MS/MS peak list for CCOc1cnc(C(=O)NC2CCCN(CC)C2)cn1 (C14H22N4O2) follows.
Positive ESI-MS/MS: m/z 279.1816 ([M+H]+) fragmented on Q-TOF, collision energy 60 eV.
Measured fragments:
82.0663	17
84.0819	100
95.0250	19
97.0900	3
110.0970	6
112.1129	64
123.0189	2
123.0561	5
Collision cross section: 175.2
